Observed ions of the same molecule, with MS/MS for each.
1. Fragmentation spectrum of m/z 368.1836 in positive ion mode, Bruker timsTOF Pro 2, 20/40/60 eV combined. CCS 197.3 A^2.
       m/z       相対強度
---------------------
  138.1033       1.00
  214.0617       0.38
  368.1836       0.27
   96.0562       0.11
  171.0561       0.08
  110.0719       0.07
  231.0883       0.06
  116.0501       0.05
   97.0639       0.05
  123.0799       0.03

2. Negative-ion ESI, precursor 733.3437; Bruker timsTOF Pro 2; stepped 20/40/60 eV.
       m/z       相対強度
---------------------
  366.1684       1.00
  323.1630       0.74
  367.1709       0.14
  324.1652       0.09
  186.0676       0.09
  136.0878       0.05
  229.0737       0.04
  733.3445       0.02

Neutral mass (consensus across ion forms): 367.1763 from 368.1836 as [M+H]+, 367.1755 from 733.3437 as [2M-H]-
Q: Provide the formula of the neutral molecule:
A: C18H21N7O2
Q: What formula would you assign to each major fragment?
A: from the [2M-H]- precursor, 366.1684 C18H20N7O2-, 323.1630 C17H19N6O-, 229.0737 C11H9N4O2-, 186.0676 C10H8N3O-, 136.0878 C7H10N3-
Q: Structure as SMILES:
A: Cc1nnc(C(NC(=O)c2cc(C(N)=O)n(-c3ccccc3)n2)C(C)C)[nH]1
